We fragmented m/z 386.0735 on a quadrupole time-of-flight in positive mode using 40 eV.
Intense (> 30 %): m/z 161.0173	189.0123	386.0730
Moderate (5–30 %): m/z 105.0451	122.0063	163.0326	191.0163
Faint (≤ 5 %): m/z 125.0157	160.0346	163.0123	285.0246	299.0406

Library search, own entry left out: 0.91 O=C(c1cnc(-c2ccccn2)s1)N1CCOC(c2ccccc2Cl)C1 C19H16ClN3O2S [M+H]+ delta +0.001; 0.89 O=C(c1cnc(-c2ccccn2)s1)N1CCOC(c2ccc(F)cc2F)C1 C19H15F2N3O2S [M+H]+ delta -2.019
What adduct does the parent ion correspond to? [M+H]+
Which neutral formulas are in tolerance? C12H21ClF4NO2PS (+1.8 ppm), C19H16ClN3O2S (+2.7 ppm), C10H15F4NO10 (+7.8 ppm); 175 CHNOPSFCl formulas within 10 ppm
So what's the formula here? C19H16ClN3O2S
Notable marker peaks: 125.0157 = chlorobenzyl
Substructures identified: amide, benzene ring, pyridine, morpholine, thiazole, aryl chloride
Best-matching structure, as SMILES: O=C(c1cnc(-c2ccccn2)s1)N1CCOC(c2cccc(Cl)c2)C1
Q: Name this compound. 2-(3-chlorophenyl)-4-[2-(pyridin-2-yl)-1,3-thiazole-5-carbonyl]morpholine
